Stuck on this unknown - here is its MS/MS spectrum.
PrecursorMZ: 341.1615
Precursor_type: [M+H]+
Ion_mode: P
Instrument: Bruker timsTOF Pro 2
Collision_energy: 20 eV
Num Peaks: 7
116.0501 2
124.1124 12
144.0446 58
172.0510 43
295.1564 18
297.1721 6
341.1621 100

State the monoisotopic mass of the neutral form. 340.1535
Fragmentation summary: 297.1721 C17H21N4O+, 295.1564 C17H19N4O+, 172.0510 C9H6N3O+, 144.0446 C9H6NO+, 124.1124 C8H14N+
What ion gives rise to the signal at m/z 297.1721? C17H21N4O+
Composition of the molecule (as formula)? C18H20N4O3
SMILES: O=C(O)C1CC2CCCCC2N1C(=O)c1ccc(-n2ccnn2)cc1
